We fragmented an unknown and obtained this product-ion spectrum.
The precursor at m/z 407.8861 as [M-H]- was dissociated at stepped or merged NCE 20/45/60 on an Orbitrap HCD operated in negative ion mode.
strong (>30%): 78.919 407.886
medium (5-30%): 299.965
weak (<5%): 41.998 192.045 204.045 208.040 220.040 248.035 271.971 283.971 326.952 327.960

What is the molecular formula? C15H9Br2NO3
Name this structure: LC3-mHTT-IN-AN1
Structure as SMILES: C(=C1C(=O)Nc2ccc(Br)cc21)c1cc(O)c(O)c(Br)c1
